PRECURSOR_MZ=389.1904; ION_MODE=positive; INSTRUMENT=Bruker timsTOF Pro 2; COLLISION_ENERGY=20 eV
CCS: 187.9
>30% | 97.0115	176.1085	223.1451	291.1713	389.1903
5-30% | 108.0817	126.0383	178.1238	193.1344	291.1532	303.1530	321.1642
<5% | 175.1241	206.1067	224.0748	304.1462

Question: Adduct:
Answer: [M+H]+
Question: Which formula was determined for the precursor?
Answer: C21H29N2O3S+
Question: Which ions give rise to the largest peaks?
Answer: 321.1642 C17H25N2O2S+; 291.1713 C16H23N2O3+; 223.1451 C12H19N2O2+; 176.1085 C11H14NO+; 97.0115 C5H5S+
Question: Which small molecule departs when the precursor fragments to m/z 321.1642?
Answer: C4H4O
Question: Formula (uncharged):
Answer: C21H28N2O3S
Question: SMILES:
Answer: O=C(C1CC1)N1CCC2(CC1)CC2N(Cc1ccsc1)C(=O)C1CCCO1
